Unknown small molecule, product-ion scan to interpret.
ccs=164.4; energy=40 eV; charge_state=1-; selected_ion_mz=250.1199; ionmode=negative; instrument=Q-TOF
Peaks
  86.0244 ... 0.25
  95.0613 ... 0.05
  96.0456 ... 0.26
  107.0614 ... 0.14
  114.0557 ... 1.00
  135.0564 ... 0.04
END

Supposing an [M-H]- ion, M works out to 250.1199 + 1.0073 = 251.1272 Da.
Q: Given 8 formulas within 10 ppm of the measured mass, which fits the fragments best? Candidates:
C12H17N3O3 +0.7 ppm, 100%
C9H18FN3O4 -3.8 ppm, 89%
C10H22NO4P -5.8 ppm, 100%
Equal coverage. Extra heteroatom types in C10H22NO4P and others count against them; C12H17N3O3 stands (+0.7 ppm, RDBE 6).
Proposed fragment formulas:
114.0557 C5H8NO2-, loss of C7H8N2O
107.0614 C6H7N2-, loss of C6H9NO3
96.0456 C5H6NO-, loss of C7H10N2O2
95.0613 C5H7N2-, loss of C7H9NO3
86.0244 C3H4NO2-, loss of C9H12N2O
Fragment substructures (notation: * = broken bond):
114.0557 *NC1(C(=O)O)CCC1
107.0614 *Cn1nc(C)cc1C
95.0613 *n1nc(C)cc1C
Annotation: Cc1cc(C)n(CC(=O)NC2(C(=O)O)CCC2)n1, C12H17N3O3
